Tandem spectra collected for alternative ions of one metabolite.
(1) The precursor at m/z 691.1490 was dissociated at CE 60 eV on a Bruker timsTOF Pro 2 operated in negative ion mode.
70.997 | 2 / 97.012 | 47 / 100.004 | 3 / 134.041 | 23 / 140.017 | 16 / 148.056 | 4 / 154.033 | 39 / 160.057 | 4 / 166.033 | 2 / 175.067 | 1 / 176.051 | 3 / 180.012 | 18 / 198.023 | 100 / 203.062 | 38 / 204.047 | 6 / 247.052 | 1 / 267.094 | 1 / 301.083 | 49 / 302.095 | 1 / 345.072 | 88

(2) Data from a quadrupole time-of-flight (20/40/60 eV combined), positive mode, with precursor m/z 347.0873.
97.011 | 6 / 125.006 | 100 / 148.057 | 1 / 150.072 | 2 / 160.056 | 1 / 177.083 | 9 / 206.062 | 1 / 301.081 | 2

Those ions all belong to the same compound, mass 346.0781 from 691.1490 as [2M-H]-; 346.0800 from 347.0873 as [M+H]+.
Formula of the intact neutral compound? C17H15FN2O3S
Main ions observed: from the [2M-H]- precursor, 204.047 C11H7FNO2-, 198.023 C8H8NO3S-, 154.033 C7H8NOS-, 134.041 C8H5FN-, 97.012 C5H5S-
Any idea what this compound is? 3-(6-fluoro-1H-indol-3-yl)-2-[(3-methylthiophen-2-yl)formamido]propanoic acid
Canonical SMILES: Cc1ccsc1C(=O)NC(Cc1c[nH]c2cc(F)ccc12)C(=O)O
